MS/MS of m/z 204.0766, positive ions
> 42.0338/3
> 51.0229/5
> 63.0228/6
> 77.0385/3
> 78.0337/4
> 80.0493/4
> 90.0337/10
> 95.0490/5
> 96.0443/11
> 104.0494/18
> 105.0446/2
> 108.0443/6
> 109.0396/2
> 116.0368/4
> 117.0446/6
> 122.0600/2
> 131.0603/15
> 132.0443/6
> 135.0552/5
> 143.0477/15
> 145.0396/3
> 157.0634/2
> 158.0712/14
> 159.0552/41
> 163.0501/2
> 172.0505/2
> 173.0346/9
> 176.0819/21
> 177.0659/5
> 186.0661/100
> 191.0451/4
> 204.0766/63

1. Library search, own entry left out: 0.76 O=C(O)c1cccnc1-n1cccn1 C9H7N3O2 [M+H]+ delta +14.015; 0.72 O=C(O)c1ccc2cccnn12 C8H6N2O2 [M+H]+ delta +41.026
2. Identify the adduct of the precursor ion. [M+H]+
3. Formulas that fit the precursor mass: C10H9N3O2 (-0.8 ppm), C7H13ClF3N (+2.3 ppm), C5H10ClN7 (+3.5 ppm)
4. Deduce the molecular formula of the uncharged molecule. C10H9N3O2
5. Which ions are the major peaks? 186.0661 C10H8N3O+, 176.0819 C9H10N3O+, 158.0712 C9H8N3+, 143.0477 C8H5N3+, 96.0443 C5H6NO+
6. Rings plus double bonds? 8
7. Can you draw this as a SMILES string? O=C(O)c1cccnc1-c1cnn(C)c1
8. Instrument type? Orbitrap ID-X, MSn scans merged into one pseudo-MS2
9. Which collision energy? stepped or merged NCE 20/30/40/60
